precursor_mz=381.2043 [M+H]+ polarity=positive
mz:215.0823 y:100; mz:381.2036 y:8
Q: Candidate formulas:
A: C18H37O2PS2 (-0.6 ppm), C20H24N6O2 (+2.5 ppm), C12H28F4N6OS (-2.9 ppm), C19H31F3O2S (-7.0 ppm); 62 CHNOPSFCl formulas within 10 ppm
Q: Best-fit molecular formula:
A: C20H24N6O2
Q: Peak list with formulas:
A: 215.0823 C12H11N2O2+
Q: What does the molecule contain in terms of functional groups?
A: amide; methoxy; benzene ring; piperidine; pyrazole
Q: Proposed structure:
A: COc1ccccc1-c1nn(C)cc1C(=O)N1CCC(Cn2cncn2)CC1
Q: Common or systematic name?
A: 1-[3-(2-methoxyphenyl)-1-methyl-1H-pyrazole-4-carbonyl]-4-[(1H-1,2,4-triazol-1-yl)methyl]piperidine
Q: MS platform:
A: Bruker timsTOF Pro 2
Q: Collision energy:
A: 20 eV
Q: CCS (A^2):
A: 194.0
